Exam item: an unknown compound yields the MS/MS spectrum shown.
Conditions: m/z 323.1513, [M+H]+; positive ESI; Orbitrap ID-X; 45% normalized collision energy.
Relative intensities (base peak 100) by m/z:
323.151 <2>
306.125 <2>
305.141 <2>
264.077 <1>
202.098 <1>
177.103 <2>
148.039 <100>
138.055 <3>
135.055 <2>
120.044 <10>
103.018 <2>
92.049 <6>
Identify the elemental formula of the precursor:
C18H19N4O2+
What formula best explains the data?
C18H18N4O2
What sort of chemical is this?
Organoheterocyclic compounds > Benzimidazoles
Compound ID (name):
Takinib
Structure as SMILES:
CCCn1c(NC(=O)c2cccc(C(N)=O)c2)nc2ccccc21
